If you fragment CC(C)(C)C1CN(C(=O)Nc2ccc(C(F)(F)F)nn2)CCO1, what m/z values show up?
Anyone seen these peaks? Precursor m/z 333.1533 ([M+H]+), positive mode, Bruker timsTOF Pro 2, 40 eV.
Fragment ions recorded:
70.0292,0.05 [C3H4NO+] 74.0609,0.08 [C3H8NO+] 83.0862,0.12 [C6H11+] 88.0760,0.03 [C4H10NO+] 100.0396,0.02 [C4H6NO2+] 101.0968,0.15 [C6H13O+] 114.0558,0.15 [C5H8NO2+] 142.0113,0.08 144.1389,0.08 [C8H18NO+] 164.0434,0.04 [C5H5F3N3+]
170.0172,0.04 170.1187,0.36 [C9H16NO2+] 176.0437,0.05 190.0232,1.00 [C6H3F3N3O+]
